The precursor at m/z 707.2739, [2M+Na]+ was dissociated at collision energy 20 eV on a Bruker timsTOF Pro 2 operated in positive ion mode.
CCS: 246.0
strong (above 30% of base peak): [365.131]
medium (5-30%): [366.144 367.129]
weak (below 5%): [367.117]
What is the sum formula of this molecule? C16H23FN2O3S.
